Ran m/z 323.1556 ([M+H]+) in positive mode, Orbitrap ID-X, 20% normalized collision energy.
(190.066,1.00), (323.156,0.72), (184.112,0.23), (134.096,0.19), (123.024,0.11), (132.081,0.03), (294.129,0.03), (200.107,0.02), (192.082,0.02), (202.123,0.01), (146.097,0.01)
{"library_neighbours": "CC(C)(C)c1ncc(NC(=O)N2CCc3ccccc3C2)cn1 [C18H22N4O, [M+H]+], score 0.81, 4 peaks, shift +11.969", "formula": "C20H19FN2O", "precursor_ion": "C20H20FN2O+", "fragments": "294.129 C19H17FNO+; 190.066 C11H9FNO+; 184.112 C13H14N+; 134.096 C9H12N+; 132.081 C9H10N+; 123.024 C7H4FO+", "smiles": "O=C(NCC#CCN1CCc2ccccc2C1)c1cccc(F)c1"}
